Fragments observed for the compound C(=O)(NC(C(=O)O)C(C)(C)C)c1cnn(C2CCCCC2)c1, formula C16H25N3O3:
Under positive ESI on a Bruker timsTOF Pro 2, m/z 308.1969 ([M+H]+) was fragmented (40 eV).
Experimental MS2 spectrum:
83.086 ... 7% C6H11+
86.097 ... 33% C5H12N+
95.024 ... 100% C4H3N2O+
163.087 ... 3% C9H11N2O+
177.103 ... 18% C10H13N2O+
180.114 ... 10% C9H14N3O+
226.119 ... 9% C10H16N3O3+
